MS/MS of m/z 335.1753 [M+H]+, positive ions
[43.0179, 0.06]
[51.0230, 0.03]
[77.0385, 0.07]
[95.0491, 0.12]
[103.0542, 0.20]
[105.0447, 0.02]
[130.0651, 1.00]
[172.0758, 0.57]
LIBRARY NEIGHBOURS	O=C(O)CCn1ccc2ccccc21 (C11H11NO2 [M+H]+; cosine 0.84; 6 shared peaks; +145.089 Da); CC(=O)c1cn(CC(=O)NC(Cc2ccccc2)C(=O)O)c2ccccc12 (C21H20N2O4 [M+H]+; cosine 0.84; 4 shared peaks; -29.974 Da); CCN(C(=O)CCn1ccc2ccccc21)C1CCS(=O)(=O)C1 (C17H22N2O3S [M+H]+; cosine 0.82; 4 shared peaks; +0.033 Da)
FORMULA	C21H22N2O2
PRECURSOR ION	C21H23N2O2+
GROUPS	amide, benzene ring
SMILES	c12ccccc1C(CC(=O)NC(C)c1ccccc1)N(C(C)=O)C=C2
INSTRUMENT	Orbitrap ID-X, MSn scans merged into one pseudo-MS2
COLLISION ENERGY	merged NCE 15/20/40/60
